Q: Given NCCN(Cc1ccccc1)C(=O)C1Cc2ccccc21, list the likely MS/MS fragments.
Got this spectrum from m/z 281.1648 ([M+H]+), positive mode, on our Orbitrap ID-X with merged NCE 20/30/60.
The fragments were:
'91.0539','91'
'103.0539','85'
'129.0696','13'
'131.0489','18'
'134.0963','29'
'148.0756','39'
'174.0914','100'
'281.1655','26'
